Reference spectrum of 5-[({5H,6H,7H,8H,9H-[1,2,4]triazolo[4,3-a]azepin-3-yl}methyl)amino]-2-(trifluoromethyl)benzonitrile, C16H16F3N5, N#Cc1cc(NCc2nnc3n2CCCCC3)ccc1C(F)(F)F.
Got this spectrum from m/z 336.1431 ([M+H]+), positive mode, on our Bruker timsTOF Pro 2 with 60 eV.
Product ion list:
96.056 | 999; 152.031 | 847; 138.103 | 683; 122.072 | 546; 150.103 | 540; 83.048 | 500; 179.042 | 396; 136.087 | 387; 159.036 | 338; 96.081 | 239; 125.020 | 147; 82.040 | 126
